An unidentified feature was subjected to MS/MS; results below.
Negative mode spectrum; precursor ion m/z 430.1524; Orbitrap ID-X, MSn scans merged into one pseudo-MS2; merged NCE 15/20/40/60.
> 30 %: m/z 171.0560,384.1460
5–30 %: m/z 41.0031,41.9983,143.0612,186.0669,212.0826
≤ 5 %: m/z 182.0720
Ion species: [M+HCOO]-. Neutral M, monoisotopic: 385.1539. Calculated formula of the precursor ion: C23H20N5O4-. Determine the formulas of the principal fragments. 384.1460 C22H18N5O2-, 171.0560 C10H7N2O-, 41.0031 C2HO-. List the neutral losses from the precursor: CH2O2 (formic acid from the adduct) to 384.1460. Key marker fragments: 41.9983 = cyanate. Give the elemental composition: C22H19N5O2. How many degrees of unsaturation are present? 16. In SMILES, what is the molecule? c1ccccc1-c1cc(C(=O)NCCn2nc(-c3ccccc3)ccc2=O)[nH]n1.
